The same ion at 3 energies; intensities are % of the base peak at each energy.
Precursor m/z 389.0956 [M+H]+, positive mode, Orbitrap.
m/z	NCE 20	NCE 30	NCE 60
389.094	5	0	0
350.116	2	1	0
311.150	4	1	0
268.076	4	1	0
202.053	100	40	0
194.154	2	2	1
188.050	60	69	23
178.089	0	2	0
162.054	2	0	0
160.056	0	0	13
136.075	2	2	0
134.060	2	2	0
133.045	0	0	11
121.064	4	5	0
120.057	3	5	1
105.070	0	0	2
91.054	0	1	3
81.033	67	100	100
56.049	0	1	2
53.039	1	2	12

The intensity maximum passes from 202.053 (C8H12NO3S+) at low energy to 81.033 (C5H5O+) at high energy.
{"formula": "C19H17FN2O4S", "smiles": "O=C(c1cc(-c2ccc(F)cc2)c[nH]1)N1CC(S(=O)(=O)Cc2ccco2)C1"}
